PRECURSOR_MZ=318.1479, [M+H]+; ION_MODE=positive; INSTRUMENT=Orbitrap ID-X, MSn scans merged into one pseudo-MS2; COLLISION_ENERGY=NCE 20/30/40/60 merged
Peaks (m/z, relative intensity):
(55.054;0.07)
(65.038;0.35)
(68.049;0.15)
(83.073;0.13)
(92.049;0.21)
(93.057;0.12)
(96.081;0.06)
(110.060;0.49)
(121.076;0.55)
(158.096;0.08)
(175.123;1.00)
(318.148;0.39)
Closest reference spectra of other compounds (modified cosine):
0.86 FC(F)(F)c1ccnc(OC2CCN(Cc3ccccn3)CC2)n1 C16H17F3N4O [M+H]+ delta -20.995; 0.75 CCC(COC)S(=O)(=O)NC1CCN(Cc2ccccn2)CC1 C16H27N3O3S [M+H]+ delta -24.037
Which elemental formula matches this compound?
C16H20ClN5
IHD?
9
Annotation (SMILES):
CN(c1ncc(Cl)cn1)C1CCN(Cc2ccccn2)CC1
